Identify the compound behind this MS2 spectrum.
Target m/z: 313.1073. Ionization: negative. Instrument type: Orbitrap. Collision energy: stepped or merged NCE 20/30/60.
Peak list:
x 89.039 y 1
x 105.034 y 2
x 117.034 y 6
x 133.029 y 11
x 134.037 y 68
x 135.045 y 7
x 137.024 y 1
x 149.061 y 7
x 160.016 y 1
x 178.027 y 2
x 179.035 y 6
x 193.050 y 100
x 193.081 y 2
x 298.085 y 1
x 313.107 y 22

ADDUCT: [M-H]-
NEUTRAL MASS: 314.1154
PRECURSOR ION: C18H17O5-
FRAGMENTS: 193.050 C10H9O4-, 134.037 C8H6O2-, 133.029 C8H5O2-
FORMULA: C18H18O5
RDBE: 10
GROUPS: ester, phenol, methoxy, benzene ring
NAME: p-Hydroxyphenethyl trans-ferulate
SMILES: COc1cc(C=CC(=O)OCCc2ccc(O)cc2)ccc1O
MAIN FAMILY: Apiaceae
